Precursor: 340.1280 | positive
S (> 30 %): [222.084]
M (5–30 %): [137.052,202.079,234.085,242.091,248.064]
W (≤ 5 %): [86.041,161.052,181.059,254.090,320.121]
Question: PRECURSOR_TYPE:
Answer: [M+H]+
Question: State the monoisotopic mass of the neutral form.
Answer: 339.1195
Question: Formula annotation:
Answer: C16H16F3N3O2
Question: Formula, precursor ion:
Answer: C16H17F3N3O2+
Question: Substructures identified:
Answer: amide, benzene ring, pyrazole, trifluoromethyl
Question: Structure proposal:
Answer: Cc1cc(NC(=O)C2CCOC2)n(-c2ccccc2C(F)(F)F)n1
Question: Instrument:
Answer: Bruker timsTOF Pro 2
Question: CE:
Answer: 40 eV
